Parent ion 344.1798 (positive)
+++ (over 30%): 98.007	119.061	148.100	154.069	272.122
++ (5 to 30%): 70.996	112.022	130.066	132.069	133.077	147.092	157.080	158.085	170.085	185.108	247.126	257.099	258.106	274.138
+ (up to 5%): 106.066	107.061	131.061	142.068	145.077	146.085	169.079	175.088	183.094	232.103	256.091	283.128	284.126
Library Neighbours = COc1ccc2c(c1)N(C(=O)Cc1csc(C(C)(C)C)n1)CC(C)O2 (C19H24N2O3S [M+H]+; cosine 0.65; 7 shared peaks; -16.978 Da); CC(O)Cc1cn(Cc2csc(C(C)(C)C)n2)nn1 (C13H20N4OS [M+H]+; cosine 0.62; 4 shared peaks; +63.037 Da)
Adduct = [M+H]+
Candidate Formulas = C19H25N3OS (+2.0 ppm), C13H27F2N3O3S (-4.6 ppm), C11H24ClF2N7O (+7.7 ppm); 42 CHNOPSFCl formulas within 10 ppm
Formula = C19H25N3OS
Smiles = CC(=O)N1CCCN(Cc2csc(C(C)(C)C)n2)c2ccccc21
Instrument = Bruker timsTOF Pro 2
Collision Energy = 60 eV
Ccs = 174.2
